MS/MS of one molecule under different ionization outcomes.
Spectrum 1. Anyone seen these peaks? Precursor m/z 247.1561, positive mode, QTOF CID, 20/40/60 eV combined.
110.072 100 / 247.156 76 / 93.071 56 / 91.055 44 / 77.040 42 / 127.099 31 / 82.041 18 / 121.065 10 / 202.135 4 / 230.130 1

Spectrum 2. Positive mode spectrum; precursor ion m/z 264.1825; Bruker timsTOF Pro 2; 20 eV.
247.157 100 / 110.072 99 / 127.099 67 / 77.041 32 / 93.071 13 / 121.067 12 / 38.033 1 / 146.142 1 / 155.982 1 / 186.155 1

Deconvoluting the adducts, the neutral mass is 263.1754 from 247.1561 as [M+H-NH3]+, 263.1752 from 264.1825 as [M+H]+.
formula	C13H21N5O
fragments	from the [M+H]+ precursor, 247.157 C13H19N4O+, 127.099 C5H11N4+, 110.072 C5H8N3+, 93.071 C7H9+
smiles	CCn1ncc(CNC(=O)C2CC3CC(N)C3C2)n1
